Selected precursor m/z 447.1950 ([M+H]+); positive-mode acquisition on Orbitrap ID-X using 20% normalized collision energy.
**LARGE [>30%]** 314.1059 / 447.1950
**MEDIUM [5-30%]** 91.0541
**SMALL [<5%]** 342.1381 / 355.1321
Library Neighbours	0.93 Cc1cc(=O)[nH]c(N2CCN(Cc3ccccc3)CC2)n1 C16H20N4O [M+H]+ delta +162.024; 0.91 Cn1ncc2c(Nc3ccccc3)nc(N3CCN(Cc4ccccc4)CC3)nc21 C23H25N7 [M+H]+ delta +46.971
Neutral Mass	446.1873
Formula	C26H27ClN4O
Diagnostic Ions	91.0541 = benzyl/tropylium
Smiles	Cc1nc(N2CCN(Cc3ccccc3)CC2)nc2c1C(=O)CC(c1ccc(Cl)cc1)C2
